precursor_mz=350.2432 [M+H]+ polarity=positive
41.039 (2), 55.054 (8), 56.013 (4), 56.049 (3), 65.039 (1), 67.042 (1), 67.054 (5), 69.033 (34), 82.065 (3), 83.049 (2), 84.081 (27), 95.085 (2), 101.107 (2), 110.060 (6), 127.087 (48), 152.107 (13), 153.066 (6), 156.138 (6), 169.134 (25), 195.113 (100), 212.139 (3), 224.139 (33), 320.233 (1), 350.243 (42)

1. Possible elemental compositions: C14H32ClN7O (+0.7 ppm), C19H31N3O3 (-1.8 ppm), C12H28FN9O2 (+2.6 ppm); 7 CHNOPSFCl formulas within 5 ppm
2. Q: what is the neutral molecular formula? C19H31N3O3
3. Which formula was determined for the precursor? C19H32N3O3+
4. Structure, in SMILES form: CC(C)(CNC(=O)NC1CCN(C(=O)C2CC2)CC1)C1=CCOCC1
5. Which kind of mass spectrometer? Orbitrap ID-X, MSn scans merged into one pseudo-MS2
6. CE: NCE 15/20/40/60 merged
